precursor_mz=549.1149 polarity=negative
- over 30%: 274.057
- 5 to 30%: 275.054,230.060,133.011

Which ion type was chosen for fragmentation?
[2M-H]-
Theoretical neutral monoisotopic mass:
275.0616
Which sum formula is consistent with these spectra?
C14H13NO3S
Top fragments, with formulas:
133.011 C8H5S-
Annotation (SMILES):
OC(=O)C1CCN(C(=O)c2cc3ccccc3s2)C1
Instrument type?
Bruker timsTOF Pro 2
Which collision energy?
20 eV
CCS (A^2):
223.3
